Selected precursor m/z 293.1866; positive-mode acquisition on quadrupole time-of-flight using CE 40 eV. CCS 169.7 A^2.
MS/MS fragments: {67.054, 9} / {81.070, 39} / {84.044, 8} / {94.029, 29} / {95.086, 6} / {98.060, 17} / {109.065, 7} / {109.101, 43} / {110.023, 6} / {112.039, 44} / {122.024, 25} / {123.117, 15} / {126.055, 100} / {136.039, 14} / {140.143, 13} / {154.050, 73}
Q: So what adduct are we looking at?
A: [M+H]+
Q: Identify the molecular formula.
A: C16H24N2O3
Q: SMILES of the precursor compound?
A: COc1cc(CCC(=O)N2CC(C)(C)C3CCCC32)on1
